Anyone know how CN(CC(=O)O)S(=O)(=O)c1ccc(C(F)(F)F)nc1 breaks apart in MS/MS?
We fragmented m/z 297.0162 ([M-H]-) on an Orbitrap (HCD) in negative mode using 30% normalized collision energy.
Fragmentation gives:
s > 30 %	209.983, 146.022 [C6H3F3N-]
m 5–30 %	162.017, 64.970 [HO2S-]
w ≤ 5 %	190.012, 239.010 [C7H6F3N2O2S-]
